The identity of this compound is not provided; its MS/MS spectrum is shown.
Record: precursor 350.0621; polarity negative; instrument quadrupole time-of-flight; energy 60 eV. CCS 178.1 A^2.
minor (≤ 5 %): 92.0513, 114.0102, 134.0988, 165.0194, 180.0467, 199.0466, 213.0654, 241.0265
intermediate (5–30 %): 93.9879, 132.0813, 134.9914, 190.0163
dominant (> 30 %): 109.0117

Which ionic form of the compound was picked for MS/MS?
[M-H]-
Empirical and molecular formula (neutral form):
C17H18ClNO3S
Please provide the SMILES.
CC(Cc1ccc(NC(=O)CCc2ccc(Cl)s2)cc1)C(=O)O
Name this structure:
3-{4-[3-(5-chlorothiophen-2-yl)propanamido]phenyl}-2-methylpropanoic acid
